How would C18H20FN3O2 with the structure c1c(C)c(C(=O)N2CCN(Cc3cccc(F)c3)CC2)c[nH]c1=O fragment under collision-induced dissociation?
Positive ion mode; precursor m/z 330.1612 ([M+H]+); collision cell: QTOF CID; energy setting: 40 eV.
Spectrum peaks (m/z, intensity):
80.050   3 | 85.077   2 C4H9N2+ | 108.045   5 | 109.046   13 C7H6F+ | 136.040   100 C7H6NO2+ | 195.130   15 C11H16FN2+
